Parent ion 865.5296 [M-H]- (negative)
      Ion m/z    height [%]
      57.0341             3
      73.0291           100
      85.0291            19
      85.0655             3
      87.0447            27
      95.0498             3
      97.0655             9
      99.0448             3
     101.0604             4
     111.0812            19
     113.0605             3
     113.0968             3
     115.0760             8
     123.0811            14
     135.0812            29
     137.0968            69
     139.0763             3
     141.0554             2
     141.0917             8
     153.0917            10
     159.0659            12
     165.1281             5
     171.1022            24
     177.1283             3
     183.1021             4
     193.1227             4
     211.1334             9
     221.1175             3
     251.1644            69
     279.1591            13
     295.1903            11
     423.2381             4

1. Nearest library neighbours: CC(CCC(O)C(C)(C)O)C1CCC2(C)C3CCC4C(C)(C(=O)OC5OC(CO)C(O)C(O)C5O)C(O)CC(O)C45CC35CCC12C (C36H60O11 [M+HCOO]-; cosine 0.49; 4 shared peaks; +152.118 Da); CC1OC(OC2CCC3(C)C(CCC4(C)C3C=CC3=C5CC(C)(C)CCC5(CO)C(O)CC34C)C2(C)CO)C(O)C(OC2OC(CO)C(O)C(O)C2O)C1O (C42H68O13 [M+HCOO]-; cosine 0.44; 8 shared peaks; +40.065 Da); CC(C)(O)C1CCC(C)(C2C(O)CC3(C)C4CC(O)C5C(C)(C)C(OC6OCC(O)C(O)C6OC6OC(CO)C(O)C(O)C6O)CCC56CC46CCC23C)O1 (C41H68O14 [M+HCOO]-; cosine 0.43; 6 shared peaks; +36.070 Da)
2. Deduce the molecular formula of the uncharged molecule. C47H78O14
3. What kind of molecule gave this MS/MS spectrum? Fatty Acyls / Fatty acids and conjugates
4. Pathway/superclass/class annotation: Polyketides > Polyethers > Polyether ionophores
5. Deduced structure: C1(OC)CCC(OC2CC(C3(C)CCC4(CC(O)C(C)C(C(C)C=C(C)C(=O)C(C)CC(C)C(=O)O)O4)O3)OC3(OC(C4OC(O)(CO)C(C)CC4C)CC3C)C2C)OC1C
6. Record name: Dianemycin
7. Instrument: Orbitrap ID-X
8. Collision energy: NCE 45%
